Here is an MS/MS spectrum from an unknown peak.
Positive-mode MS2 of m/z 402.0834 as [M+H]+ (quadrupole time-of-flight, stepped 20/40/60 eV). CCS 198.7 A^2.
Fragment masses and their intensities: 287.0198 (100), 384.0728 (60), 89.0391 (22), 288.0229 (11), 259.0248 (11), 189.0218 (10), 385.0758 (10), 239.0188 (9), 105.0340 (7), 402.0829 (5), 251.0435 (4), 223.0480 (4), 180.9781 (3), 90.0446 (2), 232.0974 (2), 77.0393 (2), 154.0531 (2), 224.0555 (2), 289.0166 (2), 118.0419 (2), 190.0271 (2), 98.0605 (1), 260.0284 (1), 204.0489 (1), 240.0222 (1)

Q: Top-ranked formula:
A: C17H15ClF3N3O3
Q: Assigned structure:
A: O=C(NCC1(C(=O)O)CC1)c1ccc(Cn2cc(Cl)c(C(F)(F)F)n2)cc1
